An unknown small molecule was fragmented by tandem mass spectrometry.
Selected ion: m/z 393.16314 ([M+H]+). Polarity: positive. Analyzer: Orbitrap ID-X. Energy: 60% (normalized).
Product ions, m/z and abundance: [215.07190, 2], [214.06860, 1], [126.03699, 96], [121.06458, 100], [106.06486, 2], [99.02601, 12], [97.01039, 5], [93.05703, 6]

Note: [M+H]+ assumed; M = 393.16314 - 1.0073 = 392.1559 Da.
Mass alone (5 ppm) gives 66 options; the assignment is C23H24N2O2S, error 0.0 ppm, RDBE 13.
Which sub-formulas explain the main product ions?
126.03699 C6H8NS+, loss of C17H17NO2
121.06458 C8H9O+, loss of C15H16N2OS; methoxybenzyl
99.02601 C5H7S+, loss of C18H18N2O2
97.01039 C5H5S+, loss of C18H20N2O2
93.05703 C6H7N+, loss of C17H18NO2S
Substructures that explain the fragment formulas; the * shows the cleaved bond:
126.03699 *NCC(*)c1cccs1
121.06458 *Cc1ccc(OC)cc1
99.02601 *C(*)c1cccs1
97.01039 *C(*)c1cccs1
Conclusion: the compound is c1ccc2c(c1)CCN2C(CNC(=O)Cc1ccc(OC)cc1)c1cccs1, formula C23H24N2O2S.
